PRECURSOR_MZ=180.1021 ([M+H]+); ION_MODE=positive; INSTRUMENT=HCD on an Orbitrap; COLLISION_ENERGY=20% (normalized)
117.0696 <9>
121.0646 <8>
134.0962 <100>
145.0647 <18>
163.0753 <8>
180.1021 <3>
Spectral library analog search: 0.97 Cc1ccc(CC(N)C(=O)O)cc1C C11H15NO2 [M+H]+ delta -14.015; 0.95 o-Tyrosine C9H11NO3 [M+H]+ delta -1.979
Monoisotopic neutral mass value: 179.0946
Formulas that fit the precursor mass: C10H13NO2 (+1.1 ppm)
Best-fit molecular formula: C10H13NO2
Degrees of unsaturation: 5
Inferred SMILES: Cc1ccc(CC(N)C(=O)O)cc1
